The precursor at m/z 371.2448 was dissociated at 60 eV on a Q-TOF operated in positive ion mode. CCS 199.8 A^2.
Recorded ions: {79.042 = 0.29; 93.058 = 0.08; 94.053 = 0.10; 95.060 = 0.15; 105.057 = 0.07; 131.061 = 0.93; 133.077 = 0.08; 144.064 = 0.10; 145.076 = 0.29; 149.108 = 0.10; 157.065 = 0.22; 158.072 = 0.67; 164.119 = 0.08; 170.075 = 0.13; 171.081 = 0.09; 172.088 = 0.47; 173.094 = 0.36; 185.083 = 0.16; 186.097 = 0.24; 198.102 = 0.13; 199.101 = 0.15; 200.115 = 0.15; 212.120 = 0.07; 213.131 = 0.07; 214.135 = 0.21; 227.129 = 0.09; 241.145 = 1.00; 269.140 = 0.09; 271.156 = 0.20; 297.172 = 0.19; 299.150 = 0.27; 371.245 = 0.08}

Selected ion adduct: [M+H]+. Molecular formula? C21H30N4O2. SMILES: COC(CC(C)C)C(=O)N1Cc2cnn(-c3ccncc3)c2CC(C)(C)C1. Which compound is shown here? 1-[7,7-dimethyl-1-(pyridin-4-yl)-1H,4H,5H,6H,7H,8H-pyrazolo[4,3-c]azepin-5-yl]-2-methoxy-4-methylpentan-1-one.
